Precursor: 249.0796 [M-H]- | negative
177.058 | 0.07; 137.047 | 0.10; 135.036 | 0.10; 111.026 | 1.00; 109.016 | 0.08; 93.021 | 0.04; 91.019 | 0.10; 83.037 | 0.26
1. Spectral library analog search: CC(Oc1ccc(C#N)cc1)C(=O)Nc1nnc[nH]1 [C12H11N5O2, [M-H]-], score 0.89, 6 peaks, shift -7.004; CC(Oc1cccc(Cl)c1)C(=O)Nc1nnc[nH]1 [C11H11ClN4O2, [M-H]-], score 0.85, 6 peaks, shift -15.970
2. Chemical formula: C11H11FN4O2
3. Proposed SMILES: CC(Oc1cccc(F)c1)C(=O)Nc1nnc[nH]1
4. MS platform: Bruker timsTOF Pro 2
5. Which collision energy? 40 eV
6. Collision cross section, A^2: 154.8
